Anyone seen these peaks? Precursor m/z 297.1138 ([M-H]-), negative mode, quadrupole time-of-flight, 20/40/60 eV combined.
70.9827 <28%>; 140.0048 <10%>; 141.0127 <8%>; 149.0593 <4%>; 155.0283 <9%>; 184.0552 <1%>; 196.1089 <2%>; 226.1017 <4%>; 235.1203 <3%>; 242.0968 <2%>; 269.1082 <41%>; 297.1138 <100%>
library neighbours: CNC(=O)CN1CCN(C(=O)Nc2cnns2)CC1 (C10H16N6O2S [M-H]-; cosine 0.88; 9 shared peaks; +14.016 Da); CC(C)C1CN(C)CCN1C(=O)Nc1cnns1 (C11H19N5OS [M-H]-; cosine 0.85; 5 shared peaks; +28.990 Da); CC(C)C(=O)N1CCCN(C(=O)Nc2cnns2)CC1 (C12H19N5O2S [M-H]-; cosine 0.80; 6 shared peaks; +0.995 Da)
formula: C11H18N6O2S
smiles: CC(C)(C(N)=O)N1CCN(C(=O)Nc2cnns2)CC1
